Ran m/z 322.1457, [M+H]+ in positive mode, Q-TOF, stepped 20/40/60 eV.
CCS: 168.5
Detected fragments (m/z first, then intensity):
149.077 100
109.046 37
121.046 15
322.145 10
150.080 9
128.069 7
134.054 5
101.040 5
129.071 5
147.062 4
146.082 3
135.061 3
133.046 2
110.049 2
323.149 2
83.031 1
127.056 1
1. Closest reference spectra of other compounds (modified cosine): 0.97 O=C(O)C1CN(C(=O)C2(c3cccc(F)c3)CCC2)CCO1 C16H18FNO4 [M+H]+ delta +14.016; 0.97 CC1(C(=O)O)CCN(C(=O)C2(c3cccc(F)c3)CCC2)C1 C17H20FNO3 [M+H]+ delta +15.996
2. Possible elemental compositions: C17H20FNO4 (+2.5 ppm), C17H23NO3S (-4.5 ppm), C10H23N7OS2 (-6.6 ppm), C12H18F3N5O2 (-8.8 ppm); 34 CHNOPSFCl formulas within 10 ppm
3. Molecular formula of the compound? C17H20FNO4
4. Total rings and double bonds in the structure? 8
5. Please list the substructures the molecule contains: carboxylic acid, amide, benzene ring, morpholine, aryl fluoride
6. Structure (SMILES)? O=C(O)CC1CN(C(=O)C2(c3cccc(F)c3)CCC2)CCO1
